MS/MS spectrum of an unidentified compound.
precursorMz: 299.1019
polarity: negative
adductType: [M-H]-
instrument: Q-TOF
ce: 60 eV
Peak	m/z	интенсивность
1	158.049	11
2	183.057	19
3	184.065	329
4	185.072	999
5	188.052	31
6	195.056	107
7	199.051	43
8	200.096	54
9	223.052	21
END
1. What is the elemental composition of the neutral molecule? C14H15F3N2O2
2. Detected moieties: benzene ring; pyrimidine; trifluoromethyl
3. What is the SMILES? CC(C)c1ccc2nc(COCC(F)(F)F)[nH]c(=O)c2c1
